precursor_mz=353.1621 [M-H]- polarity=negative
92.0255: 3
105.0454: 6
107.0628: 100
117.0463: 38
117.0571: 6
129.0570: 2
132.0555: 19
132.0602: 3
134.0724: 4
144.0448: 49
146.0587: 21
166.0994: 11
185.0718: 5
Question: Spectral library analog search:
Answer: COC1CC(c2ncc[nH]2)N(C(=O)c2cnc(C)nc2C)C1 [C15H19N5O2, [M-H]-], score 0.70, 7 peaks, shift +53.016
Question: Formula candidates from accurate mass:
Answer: C11H24ClFN8O2 (-0.3 ppm), C19H22N4O3 (+0.5 ppm), C15H26F3N2O2P (+2.8 ppm); 53 CHNOPSFCl formulas within 10 ppm
Question: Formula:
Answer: C19H22N4O3
Question: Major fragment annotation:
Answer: 166.0994 C8H12N3O-, 134.0724 C7H8N3-, 132.0602 C9H8O-, 117.0463 C7H5N2-, 107.0628 C6H7N2-, 105.0454 C6H5N2-, 92.0255 C4H2N3-
Question: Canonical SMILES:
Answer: COC1CC(c2ncc[nH]2)N(C(=O)CN2C(=O)CCc3ccccc32)C1
Question: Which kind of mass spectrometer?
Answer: Bruker timsTOF Pro 2
Question: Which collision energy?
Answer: 60 eV
Question: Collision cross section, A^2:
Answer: 185.1
